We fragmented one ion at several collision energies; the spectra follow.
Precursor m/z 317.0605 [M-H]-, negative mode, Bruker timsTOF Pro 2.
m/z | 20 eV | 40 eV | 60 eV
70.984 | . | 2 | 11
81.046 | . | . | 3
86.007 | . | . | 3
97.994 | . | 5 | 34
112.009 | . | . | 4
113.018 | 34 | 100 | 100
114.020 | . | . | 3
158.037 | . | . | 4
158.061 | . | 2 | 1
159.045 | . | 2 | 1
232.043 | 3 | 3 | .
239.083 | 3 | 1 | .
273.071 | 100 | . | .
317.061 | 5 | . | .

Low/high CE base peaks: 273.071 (C14H13N2O2S-) / 113.018 (C4H5N2S-).
1. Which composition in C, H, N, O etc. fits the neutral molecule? C15H14N2O4S
2. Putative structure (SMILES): O=C(Cc1ccc2c(c1)CCO2)NCc1nc(C(=O)O)cs1
